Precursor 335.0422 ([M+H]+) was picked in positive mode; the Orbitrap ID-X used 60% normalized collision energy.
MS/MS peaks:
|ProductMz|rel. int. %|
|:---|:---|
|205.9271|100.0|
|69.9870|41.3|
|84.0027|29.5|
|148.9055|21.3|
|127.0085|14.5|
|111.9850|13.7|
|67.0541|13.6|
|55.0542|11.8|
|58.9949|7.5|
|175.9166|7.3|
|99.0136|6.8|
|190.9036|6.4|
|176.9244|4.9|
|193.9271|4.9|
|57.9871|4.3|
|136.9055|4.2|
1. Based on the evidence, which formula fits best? C12H19BrN2O2S
2. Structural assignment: COc1nsc(CNCC(CO)CC2CC2)c1Br
